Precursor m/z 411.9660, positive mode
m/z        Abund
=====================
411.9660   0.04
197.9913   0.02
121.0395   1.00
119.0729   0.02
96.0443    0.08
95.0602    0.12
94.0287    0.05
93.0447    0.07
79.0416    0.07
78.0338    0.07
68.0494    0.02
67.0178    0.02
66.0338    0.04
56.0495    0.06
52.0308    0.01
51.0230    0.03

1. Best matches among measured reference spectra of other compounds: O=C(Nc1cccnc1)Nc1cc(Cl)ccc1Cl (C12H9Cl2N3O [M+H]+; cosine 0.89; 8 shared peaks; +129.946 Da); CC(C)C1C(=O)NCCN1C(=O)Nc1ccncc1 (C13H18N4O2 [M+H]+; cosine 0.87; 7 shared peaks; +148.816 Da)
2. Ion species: [M+H]+
3. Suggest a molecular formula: C15H15Br2N3O
4. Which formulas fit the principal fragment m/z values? 121.0395 C6H5N2O+; 95.0602 C5H7N2+; 93.0447 C5H5N2+
5. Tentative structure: CC(C)c1cc(Br)c(NC(=O)Nc2cccnc2)c(Br)c1
6. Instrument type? Orbitrap ID-X, MSn scans merged into one pseudo-MS2
7. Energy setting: merged NCE 20/30/40/60
